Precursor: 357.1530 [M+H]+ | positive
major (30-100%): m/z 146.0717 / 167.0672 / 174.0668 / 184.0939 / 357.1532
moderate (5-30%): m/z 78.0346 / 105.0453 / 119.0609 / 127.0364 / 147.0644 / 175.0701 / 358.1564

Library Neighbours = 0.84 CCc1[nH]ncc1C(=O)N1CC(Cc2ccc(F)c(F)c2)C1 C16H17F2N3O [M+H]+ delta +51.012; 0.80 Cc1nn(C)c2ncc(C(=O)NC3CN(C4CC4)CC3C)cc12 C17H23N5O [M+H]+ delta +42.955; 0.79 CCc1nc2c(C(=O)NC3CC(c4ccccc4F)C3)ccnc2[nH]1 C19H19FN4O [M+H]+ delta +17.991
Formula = C19H18F2N4O
Smiles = Cc1cc2ncc(C(=O)N3CC(Cc4ccc(F)c(F)c4)C3)c(C)n2n1
Instrument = Bruker timsTOF Pro 2
Collision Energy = stepped 20/40/60 eV
Ccs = 180.2
